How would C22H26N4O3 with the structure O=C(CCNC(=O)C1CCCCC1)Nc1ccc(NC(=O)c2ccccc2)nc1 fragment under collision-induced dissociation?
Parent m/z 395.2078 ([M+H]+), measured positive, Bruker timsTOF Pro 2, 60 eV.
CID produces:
ProductMz	norm. int.	label
77.039	50	C6H5+
83.086	57	C6H11+
92.050	3	C6H6N+
93.045	22	C5H5N2+
94.029	4	C5H4NO+
95.086	3	C7H11+
105.034	100	C7H5O+
112.113	3	C7H14N+
119.061	6	C7H7N2+
135.056	28	C7H7N2O+
147.056	38	C8H7N2O+
196.087	34	C12H10N3+
214.098	7	C12H12N3O+
222.066	3	C13H8N3O+
238.098	5	C14H12N3O+
250.098	10	C15H12N3O+
Ion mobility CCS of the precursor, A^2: 209.2
